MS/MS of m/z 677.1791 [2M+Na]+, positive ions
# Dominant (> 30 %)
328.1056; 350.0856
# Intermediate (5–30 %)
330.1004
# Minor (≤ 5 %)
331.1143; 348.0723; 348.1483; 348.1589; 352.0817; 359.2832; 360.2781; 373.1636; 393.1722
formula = C15H21NO3S2
instrument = Bruker timsTOF Pro 2
collision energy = 20 eV
ccs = 250.5
